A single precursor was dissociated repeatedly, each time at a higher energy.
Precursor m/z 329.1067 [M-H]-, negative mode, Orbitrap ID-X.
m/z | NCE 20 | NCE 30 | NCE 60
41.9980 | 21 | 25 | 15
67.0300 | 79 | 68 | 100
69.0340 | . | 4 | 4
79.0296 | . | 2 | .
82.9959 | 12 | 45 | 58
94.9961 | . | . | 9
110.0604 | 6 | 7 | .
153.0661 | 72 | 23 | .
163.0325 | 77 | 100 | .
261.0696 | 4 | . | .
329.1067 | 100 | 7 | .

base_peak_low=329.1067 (C16H17N4O2S-); base_peak_high=67.0300 (C3H3N2-)
Q: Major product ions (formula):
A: 163.0325 C8H7N2S-, 153.0661 C7H9N2O2-, 82.9959 C4H3S-, 67.0300 C3H3N2-, 41.9980 CNO-
Q: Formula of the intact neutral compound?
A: C16H18N4O2S
Q: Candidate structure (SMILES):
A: Cc1noc(C)c1CC(=O)NCC(c1cccs1)n1cccn1
